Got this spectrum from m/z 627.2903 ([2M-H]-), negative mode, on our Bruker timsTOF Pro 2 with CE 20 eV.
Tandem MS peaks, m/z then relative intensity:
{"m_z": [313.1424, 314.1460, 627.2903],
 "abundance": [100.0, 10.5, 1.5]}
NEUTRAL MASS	314.1491
FORMULA	C15H18N6O2
FRAGMENTS	313.1424 C15H17N6O2-
